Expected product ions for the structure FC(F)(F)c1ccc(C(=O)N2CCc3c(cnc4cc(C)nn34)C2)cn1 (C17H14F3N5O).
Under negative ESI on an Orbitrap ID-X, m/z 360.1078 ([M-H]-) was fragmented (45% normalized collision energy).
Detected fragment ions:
strong (>30%): 146.021 41.998
medium (5-30%): 185.082 170.071 132.056
